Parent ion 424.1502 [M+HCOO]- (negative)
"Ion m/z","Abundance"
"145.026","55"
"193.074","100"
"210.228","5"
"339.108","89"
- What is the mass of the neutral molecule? 379.1532
- Which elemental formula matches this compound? C21H21N3O4
- State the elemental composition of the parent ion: C22H22N3O6-
- Please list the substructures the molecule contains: amide; benzene ring; piperidine
- Annotation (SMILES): NC(=O)c1ccc(OCC(=O)N2CCCC(c3nc4ccccc4o3)C2)cc1
- MS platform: Bruker timsTOF Pro 2
- Which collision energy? stepped 20/40/60 eV
